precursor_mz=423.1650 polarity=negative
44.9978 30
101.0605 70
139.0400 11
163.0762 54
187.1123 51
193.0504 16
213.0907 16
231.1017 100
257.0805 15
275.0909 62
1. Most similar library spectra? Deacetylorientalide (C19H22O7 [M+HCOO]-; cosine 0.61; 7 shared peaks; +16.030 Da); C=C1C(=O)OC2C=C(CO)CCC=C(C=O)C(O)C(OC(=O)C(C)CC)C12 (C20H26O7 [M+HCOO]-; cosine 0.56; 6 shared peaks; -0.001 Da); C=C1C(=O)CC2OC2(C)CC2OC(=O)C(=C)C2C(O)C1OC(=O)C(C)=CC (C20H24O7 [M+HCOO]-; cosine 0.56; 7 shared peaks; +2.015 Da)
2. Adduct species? [M+HCOO]-
3. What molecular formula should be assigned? C20H26O7
4. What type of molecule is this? Terpene lactones
5. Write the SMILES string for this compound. C(C)C(C)C(=O)OC1C2OC(=O)C(=C)C2CC(=O)C(C)C1(O)C(=O)C=CC
6. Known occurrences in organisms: Ratibida columnifera
7. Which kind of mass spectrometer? Orbitrap ID-X
8. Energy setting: NCE 20
